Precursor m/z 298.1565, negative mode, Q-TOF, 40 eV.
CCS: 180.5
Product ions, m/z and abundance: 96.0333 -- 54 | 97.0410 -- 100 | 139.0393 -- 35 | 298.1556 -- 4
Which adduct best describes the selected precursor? [M-H]-
Which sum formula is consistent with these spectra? C17H21N3O2
Suggested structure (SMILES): Cc1[nH]c(=O)[nH]c1C(=O)NC1(c2ccccc2)CCCCC1
